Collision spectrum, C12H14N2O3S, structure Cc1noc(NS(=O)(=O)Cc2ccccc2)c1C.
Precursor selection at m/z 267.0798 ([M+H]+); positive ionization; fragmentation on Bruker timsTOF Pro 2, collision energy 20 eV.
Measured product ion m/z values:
Intense	91.055 [C7H7+]
Moderate	146.097, 175.124, 203.119
Faint	106.066, 112.064 [C5H8N2O+], 117.071, 132.045, 134.097, 143.086, 144.082, 145.065, 158.097, 162.092
CCS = 157.5
